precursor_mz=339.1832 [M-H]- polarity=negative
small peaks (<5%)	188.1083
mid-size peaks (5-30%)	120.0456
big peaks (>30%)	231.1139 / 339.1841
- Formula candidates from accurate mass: C13H30Cl2N6 (-1.2 ppm), C19H24N4O2 (+1.6 ppm), C17H29N2O3P (-3.2 ppm); 38 CHNOPSFCl formulas within 10 ppm
- What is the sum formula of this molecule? C19H24N4O2
- Give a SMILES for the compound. CCc1cc(CNC(=O)C2CCN(C(=O)c3ccccc3)CC2)[nH]n1
- MS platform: Bruker timsTOF Pro 2
- Which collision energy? stepped 20/40/60 eV
- Collision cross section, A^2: 191.9
